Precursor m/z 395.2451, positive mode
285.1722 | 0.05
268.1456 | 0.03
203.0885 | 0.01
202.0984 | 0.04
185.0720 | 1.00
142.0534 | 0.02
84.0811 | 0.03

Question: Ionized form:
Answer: [M+H]+
Question: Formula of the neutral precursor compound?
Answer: C23H30N4O2
Question: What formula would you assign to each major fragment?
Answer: 285.1722 C16H21N4O+, 202.0984 C11H12N3O+, 185.0720 C11H9N2O+
Question: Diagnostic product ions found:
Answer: 84.0811 = tetrahydropyridinium (piperidine type)
Question: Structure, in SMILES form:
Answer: C(=O)(c1cc(C)n(-c2ccccc2)n1)N1CCC(NC(=O)CC2CCCC2)CC1
Question: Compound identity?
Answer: 2-cyclopentyl-N-[1-(5-methyl-1-phenyl-1H-pyrazole-3-carbonyl)piperidin-4-yl]acetamide
Question: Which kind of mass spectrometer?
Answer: Bruker timsTOF Pro 2
Question: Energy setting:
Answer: 40 eV
Question: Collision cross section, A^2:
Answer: 201.8
